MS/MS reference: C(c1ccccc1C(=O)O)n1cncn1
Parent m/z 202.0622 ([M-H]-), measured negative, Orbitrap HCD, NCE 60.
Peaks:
strong (>30%): 68.0253 [C2H2N3-]
medium (5-30%): 40.0065 131.0617
